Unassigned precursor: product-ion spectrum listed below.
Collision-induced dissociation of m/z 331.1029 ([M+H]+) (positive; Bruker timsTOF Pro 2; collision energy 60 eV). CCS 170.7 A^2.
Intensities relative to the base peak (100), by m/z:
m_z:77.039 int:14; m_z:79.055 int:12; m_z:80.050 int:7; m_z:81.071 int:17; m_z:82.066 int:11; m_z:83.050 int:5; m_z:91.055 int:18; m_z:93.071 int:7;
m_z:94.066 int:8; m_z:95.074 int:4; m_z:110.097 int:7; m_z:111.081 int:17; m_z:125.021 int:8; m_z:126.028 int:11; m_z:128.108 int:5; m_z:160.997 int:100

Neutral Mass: 330.0947
Fragments: 160.997 C7H4ClF2+, 126.028 C7H4F2+, 125.021 C7H3F2+, 111.081 C7H11O+, 110.097 C7H12N+, 83.050 C5H7O+, 82.066 C5H8N+, 81.071 C6H9+
Formula: C15H17ClF2N2O2
Rdbe: 7
Smiles: Fc1cc(CNC(=O)NC2CC23CCOCC3)c(F)cc1Cl
